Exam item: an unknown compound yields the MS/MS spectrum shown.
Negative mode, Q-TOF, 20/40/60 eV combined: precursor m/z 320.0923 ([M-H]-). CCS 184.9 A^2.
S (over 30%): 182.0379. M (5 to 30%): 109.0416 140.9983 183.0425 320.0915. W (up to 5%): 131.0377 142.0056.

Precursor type [M-H]-; M(neutral) = 320.0923 + 1.0073 = 321.0996 Da.
Formula: C14H16ClN5O2, +1.0 ppm, RDBE 9 (one of 63 candidates at 10 ppm).
The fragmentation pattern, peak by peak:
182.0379 C9H9ClNO-, loss of C5H6N4O
109.0416 C5H5N2O-, loss of C9H10ClN3O
Taken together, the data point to CC1CN(Cc2cn(CC(N)=O)nn2)c2cccc(Cl)c2O1 (C14H16ClN5O2).
